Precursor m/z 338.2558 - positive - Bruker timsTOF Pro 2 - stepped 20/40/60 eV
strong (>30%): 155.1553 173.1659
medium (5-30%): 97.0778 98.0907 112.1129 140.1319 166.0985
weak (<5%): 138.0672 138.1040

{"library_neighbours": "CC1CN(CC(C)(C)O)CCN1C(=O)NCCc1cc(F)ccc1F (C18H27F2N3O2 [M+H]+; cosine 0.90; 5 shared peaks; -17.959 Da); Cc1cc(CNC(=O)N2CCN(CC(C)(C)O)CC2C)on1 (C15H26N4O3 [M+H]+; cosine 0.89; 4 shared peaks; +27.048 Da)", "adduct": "[M+H]+", "neutral_mass": "337.2478", "formula": "C17H31N5O2", "smiles": "CCn1nc(C)c(NC(=O)N2CCN(CC(C)(C)O)CC2C)c1C", "name": "N-(1-ethyl-3,5-dimethyl-1H-pyrazol-4-yl)-4-(2-hydroxy-2-methylpropyl)-2-methylpiperazine-1-carboxamide"}
